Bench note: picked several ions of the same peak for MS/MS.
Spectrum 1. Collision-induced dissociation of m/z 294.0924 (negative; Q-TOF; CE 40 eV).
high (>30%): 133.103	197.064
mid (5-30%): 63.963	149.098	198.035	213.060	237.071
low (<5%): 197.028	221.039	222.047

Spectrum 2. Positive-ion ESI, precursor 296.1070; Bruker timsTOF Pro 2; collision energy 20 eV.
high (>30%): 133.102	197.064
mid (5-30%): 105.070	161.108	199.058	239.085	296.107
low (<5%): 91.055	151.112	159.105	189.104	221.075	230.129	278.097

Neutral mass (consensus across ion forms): 295.0997 from 294.0924 as [M-H]-; 295.0997 from 296.1070 as [M+H]+
FORMULA: C13H17N3O3S
FRAGMENTS: from the [M-H]- precursor, 197.064 C10H13O2S-, 133.103 C10H13-, 63.963 O2S-
SMILES: c1cc(CC)c(CC)cc1S(=O)(=O)Nc1nonc1C
